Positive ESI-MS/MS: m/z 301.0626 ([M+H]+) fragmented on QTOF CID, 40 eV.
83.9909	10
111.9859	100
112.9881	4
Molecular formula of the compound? C13H11F3N2OS
Key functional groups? amide, benzene ring, thiazole, trifluoromethyl
Proposed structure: CCN(C(=O)c1cscn1)c1ccc(C(F)(F)F)cc1
